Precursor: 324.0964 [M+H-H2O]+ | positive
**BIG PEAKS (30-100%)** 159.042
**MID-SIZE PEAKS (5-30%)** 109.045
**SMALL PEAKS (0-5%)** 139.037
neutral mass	341.0987
formula	C15H14F3N3O3
fragments	159.042 C8H6F3+; 109.045 C7H6F+
smiles	C(=O)(c1c(C(=O)O)cnn1C)N(C)Cc1cccc(C(F)(F)F)c1
instrument	Bruker timsTOF Pro 2
collision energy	40 eV
ccs	170.4
